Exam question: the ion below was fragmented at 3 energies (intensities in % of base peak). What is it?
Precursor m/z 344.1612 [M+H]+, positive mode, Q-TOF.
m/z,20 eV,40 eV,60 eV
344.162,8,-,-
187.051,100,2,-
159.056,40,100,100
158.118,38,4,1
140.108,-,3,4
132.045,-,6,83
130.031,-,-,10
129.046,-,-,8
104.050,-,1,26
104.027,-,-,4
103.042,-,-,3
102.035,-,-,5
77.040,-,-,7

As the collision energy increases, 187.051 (C10H7N2O2+) gives way to 159.056 (C9H7N2O+) as the dominant ion.
- Which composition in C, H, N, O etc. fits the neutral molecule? C18H21N3O4
- Please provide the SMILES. O=C(O)CCC1CCCCN1C(=O)Cn1ncc2ccccc2c1=O
